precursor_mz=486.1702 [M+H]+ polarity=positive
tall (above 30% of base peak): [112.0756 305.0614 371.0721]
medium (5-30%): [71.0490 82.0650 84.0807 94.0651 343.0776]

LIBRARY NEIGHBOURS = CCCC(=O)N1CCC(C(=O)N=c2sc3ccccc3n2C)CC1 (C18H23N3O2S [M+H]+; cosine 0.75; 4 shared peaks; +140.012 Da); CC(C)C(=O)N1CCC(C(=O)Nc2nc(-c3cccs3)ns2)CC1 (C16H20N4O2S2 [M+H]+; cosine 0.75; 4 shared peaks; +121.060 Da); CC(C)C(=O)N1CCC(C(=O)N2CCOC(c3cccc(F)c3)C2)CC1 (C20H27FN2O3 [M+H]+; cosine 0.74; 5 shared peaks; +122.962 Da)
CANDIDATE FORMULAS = C24H25ClFN5O3 (-0.1 ppm), C22H29FNO8P (+3.0 ppm), C19H28ClN7O4S (+3.6 ppm); 156 CHNOPSFCl formulas within 5 ppm
FORMULA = C24H25ClFN5O3
FRAGMENTS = 112.0756 C6H10NO+; 94.0651 C6H8N+; 84.0807 C5H10N+; 82.0650 C5H8N+; 71.0490 C4H7O+
CLASS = Diazanaphthalenes / Benzodiazines
GROUPS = amide; tertiary amine; aniline nitrogen; benzene ring; pyrimidine; aryl fluoride; aryl chloride
SMILES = CN(C)CC=CC(=O)Nc1cc2c(Nc3ccc(F)c(Cl)c3)ncnc2cc1OC1CCOC1
NAME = Afatinib
INSTRUMENT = Orbitrap ID-X
COLLISION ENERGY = NCE 45
